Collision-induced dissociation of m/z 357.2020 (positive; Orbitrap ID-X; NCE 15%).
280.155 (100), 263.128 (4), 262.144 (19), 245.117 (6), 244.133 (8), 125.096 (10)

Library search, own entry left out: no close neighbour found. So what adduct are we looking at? [M+NH4]+. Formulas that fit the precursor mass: C17H25NO6 (0.0 ppm), C10H25N7O4S (-2.1 ppm), C15H25ClF3N3 (-2.2 ppm), C18H29NOS2 (-2.6 ppm); 18 CHNOPSFCl formulas within 5 ppm. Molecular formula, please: C17H25NO6. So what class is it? Organoheterocyclic compounds > Piperidines > Piperidinones. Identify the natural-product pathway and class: Alkaloids / Lysine alkaloids. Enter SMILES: O=C1CC(CC(O)C2CC(C)(OC(C)=O)CC(C)C2=O)CC(=O)N1. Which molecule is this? Acetoxycycloheximide.
